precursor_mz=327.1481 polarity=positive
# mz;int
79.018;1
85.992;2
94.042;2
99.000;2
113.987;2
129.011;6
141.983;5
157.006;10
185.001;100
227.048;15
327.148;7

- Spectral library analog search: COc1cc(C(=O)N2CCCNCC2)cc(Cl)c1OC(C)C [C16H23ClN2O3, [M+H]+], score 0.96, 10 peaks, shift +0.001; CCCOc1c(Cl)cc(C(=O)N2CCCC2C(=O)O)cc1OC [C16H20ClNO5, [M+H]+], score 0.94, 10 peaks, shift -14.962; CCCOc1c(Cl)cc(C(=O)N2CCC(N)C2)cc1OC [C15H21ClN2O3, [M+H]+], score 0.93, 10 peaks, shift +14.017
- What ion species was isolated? [M+H]+
- Formula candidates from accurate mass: C13H26O7S (+2.8 ppm), C16H23ClN2O3 (+3.4 ppm), C10H18N10OS (+6.9 ppm), C21H23ClO (-9.0 ppm), C17H18N4O3 (+9.0 ppm); 45 CHNOPSFCl formulas within 10 ppm
- State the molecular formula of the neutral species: C16H23ClN2O3
- Proposed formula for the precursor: C16H24ClN2O3+
- Fragment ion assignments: 227.048 C11H12ClO3+; 185.001 C8H6ClO3+; 157.006 C7H6ClO2+; 129.011 C6H6ClO+
- Predicted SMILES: COc1cc(C(=O)N2CCNC(C)C2)cc(Cl)c1OC(C)C
- MS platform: Bruker timsTOF Pro 2
- Collision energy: stepped 20/40/60 eV
- Collision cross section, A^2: 181.2
